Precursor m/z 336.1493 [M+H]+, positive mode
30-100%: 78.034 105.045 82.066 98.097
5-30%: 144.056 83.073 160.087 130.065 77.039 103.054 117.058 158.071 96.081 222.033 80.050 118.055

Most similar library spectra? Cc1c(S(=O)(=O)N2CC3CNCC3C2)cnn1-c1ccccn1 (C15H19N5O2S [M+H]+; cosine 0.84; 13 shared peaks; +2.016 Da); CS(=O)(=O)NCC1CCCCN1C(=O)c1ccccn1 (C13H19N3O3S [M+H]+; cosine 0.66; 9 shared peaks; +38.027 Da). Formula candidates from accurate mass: C15H21N5O2S (+1.3 ppm), C20H18FN3O (-4.1 ppm), C10H21F4N5OS (+5.2 ppm), C11H23F2NO8 (+8.5 ppm); 46 CHNOPSFCl formulas within 10 ppm. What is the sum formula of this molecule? C15H21N5O2S. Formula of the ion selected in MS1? C15H22N5O2S+. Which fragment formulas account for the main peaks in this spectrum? 144.056 C8H6N3+, 98.097 C6H12N+, 83.073 C5H9N+, 82.066 C5H8N+, 78.034 C5H4N+. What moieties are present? secondary amine, sulfonamide, pyridine, pyrrolidine, pyrazole. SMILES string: Cc1c(S(=O)(=O)NC2CCNC2(C)C)cnn1-c1ccccn1. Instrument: Bruker timsTOF Pro 2. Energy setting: 60 eV. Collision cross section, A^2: 180.6.
